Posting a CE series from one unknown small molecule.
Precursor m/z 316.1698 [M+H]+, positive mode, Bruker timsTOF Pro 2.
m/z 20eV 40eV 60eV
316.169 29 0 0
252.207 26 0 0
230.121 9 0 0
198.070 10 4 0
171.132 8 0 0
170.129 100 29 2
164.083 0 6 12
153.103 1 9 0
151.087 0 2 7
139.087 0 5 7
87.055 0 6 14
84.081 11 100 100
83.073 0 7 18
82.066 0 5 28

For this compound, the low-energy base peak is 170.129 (C8H16N3O+) and the high-energy base peak is 84.081 (C5H10N+).
FRAGMENTS: 170.129 C8H16N3O+, 87.055 C3H7N2O+, 84.081 C5H10N+, 83.073 C5H9N+, 82.066 C5H8N+
FORMULA: C14H25N3O3S
SMILES: CC(CS(=O)(=O)N1CCCC(N2CCNC2=O)C1)C1CC1
